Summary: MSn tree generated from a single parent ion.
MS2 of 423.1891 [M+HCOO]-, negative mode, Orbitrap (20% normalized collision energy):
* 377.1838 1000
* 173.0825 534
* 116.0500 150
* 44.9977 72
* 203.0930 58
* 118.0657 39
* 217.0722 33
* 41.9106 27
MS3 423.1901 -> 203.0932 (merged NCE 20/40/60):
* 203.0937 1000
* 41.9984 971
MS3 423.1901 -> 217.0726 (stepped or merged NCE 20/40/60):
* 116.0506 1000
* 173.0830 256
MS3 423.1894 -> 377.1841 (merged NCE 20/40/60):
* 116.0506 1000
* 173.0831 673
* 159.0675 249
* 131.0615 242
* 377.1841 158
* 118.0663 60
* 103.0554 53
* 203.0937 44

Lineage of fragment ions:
C20H23N8O3- -(C10H12N4O2)-> C10H11N4O-
C20H23N8O3- -(CH2O2)-> C19H21N8O-
Provide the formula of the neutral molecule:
C19H22N8O
Proposed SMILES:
Cc1ccc(-c2nnn(CC(=O)NC3CCCN(c4cccnn4)C3)n2)cc1
Proper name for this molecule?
2-[5-(4-methylphenyl)-2H-1,2,3,4-tetrazol-2-yl]-N-[1-(pyridazin-3-yl)piperidin-3-yl]acetamide
